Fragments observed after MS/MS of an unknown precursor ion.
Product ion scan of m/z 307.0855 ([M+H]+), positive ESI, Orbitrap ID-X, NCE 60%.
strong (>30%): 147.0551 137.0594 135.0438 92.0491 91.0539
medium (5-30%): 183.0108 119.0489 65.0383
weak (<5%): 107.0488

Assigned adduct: [M+H]+. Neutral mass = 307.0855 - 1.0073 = 306.0782 Da.
Taking C13H14N4O3S from the 31 candidates at 5 ppm (-1.4 ppm error, RDBE 9).
Peak-by-peak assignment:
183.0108 C8H7O3S+, loss of C5H8N4
119.0489 C8H7O+, loss of C5H8N4O2S
107.0488 C7H7O+, loss of C6H8N4O2S
91.0539 C7H7+, loss of C6H8N4O3S; benzyl/tropylium
65.0383 C5H5+, loss of C8H10N4O3S
Annotated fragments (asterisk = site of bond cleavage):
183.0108 *S(=O)(=O)c1ccc2c(c1)CCO2
119.0489 *c1ccc2c(c1)CCO2
Result: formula C13H14N4O3S, SMILES O=S(=O)(c1ccc2c(c1)CCO2)N1CC(n2nccn2)C1
